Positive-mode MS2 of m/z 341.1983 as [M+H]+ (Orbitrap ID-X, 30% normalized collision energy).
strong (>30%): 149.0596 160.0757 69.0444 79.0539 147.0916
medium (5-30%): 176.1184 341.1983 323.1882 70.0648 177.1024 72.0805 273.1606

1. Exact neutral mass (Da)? 340.1899
2. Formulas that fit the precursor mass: C16H33FO2S2 (+1.2 ppm), C19H24N4O2 (+3.2 ppm), C11H29ClN8S (-4.2 ppm), C9H22F2N10O2 (+4.4 ppm), C19H32OS2 (+4.6 ppm); 18 CHNOPSFCl formulas within 5 ppm
3. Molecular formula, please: C19H24N4O2
4. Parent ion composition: C19H25N4O2+
5. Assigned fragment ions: 160.0757 C10H10NO+; 79.0539 C6H7+; 69.0444 C3H5N2+
6. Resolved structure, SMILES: O=C(NC1CC(Cn2cccn2)CC1O)c1ccc(C2CCC2)nc1
